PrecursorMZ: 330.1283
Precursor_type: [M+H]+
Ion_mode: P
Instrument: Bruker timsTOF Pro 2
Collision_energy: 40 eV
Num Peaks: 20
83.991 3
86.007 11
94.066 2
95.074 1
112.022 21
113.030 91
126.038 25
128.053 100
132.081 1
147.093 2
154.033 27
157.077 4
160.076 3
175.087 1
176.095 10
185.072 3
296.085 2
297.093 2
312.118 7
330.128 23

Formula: C17H19N3O2S
Smiles: CC(C)c1ncc(C(=O)Nc2ccc3c(c2)CCCC(=O)N3)s1
